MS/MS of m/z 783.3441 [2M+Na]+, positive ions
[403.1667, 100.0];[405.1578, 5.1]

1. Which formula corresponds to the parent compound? C19H28N2O4S
2. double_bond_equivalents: 7
3. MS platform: Bruker timsTOF Pro 2
4. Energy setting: 40 eV
5. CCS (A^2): 275.9
